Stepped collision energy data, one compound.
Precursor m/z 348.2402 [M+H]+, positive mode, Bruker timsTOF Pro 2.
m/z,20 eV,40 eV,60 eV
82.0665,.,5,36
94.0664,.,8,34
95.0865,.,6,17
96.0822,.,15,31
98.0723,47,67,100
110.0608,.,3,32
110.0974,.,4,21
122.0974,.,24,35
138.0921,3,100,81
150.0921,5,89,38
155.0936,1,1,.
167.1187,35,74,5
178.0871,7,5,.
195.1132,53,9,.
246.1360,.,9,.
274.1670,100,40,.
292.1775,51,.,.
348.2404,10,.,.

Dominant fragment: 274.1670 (C14H20N5O+) at low energy, 98.0723 (C4H8N3+) at high energy.
1. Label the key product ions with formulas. 292.1775 C14H22N5O2+; 274.1670 C14H20N5O+; 195.1132 C10H15N2O2+; 167.1187 C9H15N2O+; 150.0921 C9H12NO+; 138.0921 C8H12NO+; 122.0974 C8H12N+; 110.0974 C7H12N+
2. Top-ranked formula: C18H29N5O2
3. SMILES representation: Cc1cc(NC(=O)CNC2CCC(=O)NC23CCC3)n(C(C)(C)C)n1
